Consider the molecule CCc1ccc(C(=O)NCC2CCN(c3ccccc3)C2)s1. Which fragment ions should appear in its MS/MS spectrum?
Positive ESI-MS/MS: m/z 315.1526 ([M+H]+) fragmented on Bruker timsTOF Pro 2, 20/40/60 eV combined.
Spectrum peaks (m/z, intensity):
mz=139.022 int=100 = C7H7OS+; mz=315.153 int=45 = C18H23N2OS+; mz=123.998 int=12 = C6H4OS+; mz=96.003 int=9 = C5H4S+; mz=141.021 int=6;
mz=77.039 int=5 = C6H5+; mz=111.027 int=4 = C6H7S+; mz=158.097 int=3 = C11H12N+
Collision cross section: 175.9
